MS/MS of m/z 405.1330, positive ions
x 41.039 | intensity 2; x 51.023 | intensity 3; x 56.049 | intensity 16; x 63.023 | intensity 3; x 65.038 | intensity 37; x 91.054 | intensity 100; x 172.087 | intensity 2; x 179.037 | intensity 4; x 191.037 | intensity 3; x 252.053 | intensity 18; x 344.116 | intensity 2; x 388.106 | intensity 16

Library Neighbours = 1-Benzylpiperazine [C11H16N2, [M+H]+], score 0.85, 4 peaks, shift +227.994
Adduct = [M+NH4]+
Formula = C19H18ClN3O4
Diagnostic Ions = 91.054 = benzyl/tropylium
Groups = carbamate, benzene ring, pyridine, piperidine, aryl chloride
Smiles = O=C1Nc2nc(Cl)ccc2C2(CCN(C(=O)OCc3ccccc3)CC2)O1
Instrument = Orbitrap ID-X, MSn scans merged into one pseudo-MS2
Collision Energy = NCE 15/20/40/60 merged
